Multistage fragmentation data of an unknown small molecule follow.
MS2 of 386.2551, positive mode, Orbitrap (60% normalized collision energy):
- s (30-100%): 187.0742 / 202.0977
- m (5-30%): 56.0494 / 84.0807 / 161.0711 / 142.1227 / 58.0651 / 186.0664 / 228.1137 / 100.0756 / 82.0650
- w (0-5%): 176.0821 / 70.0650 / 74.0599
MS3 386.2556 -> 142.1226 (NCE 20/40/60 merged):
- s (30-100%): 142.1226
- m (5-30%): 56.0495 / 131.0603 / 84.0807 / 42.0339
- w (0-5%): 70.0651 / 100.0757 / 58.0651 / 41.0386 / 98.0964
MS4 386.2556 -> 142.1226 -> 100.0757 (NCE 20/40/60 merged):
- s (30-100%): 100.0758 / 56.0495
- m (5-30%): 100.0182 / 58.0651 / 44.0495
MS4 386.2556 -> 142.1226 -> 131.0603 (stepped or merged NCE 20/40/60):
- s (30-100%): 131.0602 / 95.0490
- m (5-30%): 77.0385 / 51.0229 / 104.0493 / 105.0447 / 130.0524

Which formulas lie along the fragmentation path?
C21H32N5O2+ -(C13H16N4O)-> C8H16NO+ -(C3H6)-> C5H10NO+
Adduct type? [M+H]+. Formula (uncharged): C21H31N5O2. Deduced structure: COc1cccc2ncnc(N3CCN(CC4CN(C(C)C)CCO4)CC3)c12. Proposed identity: 5-methoxy-4-(4-{[4-(propan-2-yl)morpholin-2-yl]methyl}piperazin-1-yl)quinazoline.
